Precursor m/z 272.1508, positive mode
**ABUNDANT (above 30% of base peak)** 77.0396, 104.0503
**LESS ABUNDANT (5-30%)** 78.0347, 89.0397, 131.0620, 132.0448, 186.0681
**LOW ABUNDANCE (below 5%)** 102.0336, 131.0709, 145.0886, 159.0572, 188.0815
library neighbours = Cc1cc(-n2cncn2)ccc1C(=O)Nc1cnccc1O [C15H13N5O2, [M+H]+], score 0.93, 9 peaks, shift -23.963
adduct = [M+H]+
formula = C14H17N5O
fragments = 132.0448 C8H6NO+; 104.0503 C7H6N+; 89.0397 C7H5+; 78.0347 C5H4N+; 77.0396 C6H5+
diagnostic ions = 77.0396 = phenyl
smiles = Cc1cc(-n2cncn2)ccc1C(=O)N1CCNCC1
instrument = Bruker timsTOF Pro 2
collision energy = 60 eV
ccs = 166.4
